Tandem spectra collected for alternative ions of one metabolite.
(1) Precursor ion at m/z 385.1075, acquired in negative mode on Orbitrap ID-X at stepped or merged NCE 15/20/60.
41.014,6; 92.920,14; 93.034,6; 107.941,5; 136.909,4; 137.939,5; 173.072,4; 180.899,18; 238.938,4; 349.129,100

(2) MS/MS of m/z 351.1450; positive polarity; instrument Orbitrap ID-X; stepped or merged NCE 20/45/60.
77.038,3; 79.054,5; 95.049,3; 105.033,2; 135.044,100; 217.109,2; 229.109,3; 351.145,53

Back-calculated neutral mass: 350.1381 from 385.1075 as [M+Cl]-; 350.1377 from 351.1450 as [M+H]+.
FORMULA: C19H18N4O3
FRAGMENTS: from the [M+Cl]- precursor, 349.129 C19H17N4O3-, 93.034 C6H5O-
SMILES: COc1cccc(-c2cc(NCc3ccc4c(c3)OCO4)nc(N)n2)c1
